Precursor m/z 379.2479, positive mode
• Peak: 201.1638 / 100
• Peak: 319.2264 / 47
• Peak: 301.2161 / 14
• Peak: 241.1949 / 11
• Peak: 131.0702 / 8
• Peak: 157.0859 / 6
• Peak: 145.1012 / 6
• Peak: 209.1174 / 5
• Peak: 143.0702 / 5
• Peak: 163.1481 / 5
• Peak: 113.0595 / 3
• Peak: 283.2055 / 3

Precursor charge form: [M+H]+
What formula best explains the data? C22H34O5
What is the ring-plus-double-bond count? 6
Q: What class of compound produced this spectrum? Diterpenoids
Assign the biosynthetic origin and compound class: Terpenoids / Diterpenoids
Detected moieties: carboxylic acid, ester
Predicted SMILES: CC(=O)OCC1=CCC2C(C)(C)CCCC2(C)C12CCC(C)(CC(=O)O)O2
Putative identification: 17-Acetoxygrindelic acid
List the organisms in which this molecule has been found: Grindelia hirsutula, Grindelia camporum, Grindelia stricta, Grindelia squarrosa, among others
Which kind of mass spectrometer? Orbitrap ID-X
Collision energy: NCE 20
